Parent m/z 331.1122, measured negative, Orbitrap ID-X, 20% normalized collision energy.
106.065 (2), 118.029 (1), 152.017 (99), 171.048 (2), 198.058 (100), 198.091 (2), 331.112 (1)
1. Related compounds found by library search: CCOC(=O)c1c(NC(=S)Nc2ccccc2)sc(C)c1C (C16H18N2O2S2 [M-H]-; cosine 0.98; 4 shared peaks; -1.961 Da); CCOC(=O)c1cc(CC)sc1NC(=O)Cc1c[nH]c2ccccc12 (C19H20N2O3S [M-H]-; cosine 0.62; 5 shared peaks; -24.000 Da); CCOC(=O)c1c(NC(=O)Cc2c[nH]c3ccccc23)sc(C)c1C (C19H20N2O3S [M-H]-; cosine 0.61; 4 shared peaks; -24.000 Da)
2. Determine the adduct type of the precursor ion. [M-H]-
3. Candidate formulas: C17H20N2O3S (0.0 ppm), C16H22ClFO4 (+1.2 ppm), C12H20F4N2O2S (+4.0 ppm); 38 CHNOPSFCl formulas within 5 ppm
4. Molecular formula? C17H20N2O3S
5. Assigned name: ethyl 4,5-dimethyl-2-[(2-toluidinocarbonyl)amino]-3-thiophenecarboxylate
6. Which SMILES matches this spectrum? Cc1sc(NC(=O)Nc2ccccc2C)c(C(=O)OCC)c1C
